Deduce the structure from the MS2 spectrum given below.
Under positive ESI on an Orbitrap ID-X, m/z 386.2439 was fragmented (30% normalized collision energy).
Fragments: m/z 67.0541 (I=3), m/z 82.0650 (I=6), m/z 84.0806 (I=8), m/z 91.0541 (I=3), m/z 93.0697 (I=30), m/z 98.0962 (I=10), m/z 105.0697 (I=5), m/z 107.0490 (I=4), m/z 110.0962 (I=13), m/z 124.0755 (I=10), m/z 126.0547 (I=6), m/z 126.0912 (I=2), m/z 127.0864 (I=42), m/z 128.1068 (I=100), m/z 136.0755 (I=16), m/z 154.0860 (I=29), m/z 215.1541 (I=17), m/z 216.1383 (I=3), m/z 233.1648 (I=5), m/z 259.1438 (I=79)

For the [M+H]+ case the neutral comes to 386.2439 - 1.0073 = 385.2366 Da.
There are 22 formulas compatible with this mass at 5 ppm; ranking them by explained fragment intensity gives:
C22H31N3O3 +0.2 ppm, 100%
C17H32ClN7O +2.4 ppm, 86%
C16H32N7O2P +2.9 ppm, 80%
C15H28FN9O2 +4.2 ppm, 80%
The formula C22H31N3O3 best accounts for the observed fragments, at +0.2 ppm and RDBE 9.
The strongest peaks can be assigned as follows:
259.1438 C15H19N2O2+, loss of C7H13NO
154.0860 C8H12NO2+, loss of C14H20N2O
128.1068 C7H14NO+, loss of C15H18N2O2
127.0864 C6H11N2O+, loss of C16H21NO2
93.0697 C7H9+, loss of C15H23N3O3
The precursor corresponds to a C22H31N3O3 species with structure O=C(CCc1ccccc1)N1CCC(NC(=O)N2CCC3(CCO3)CC2)CC1.
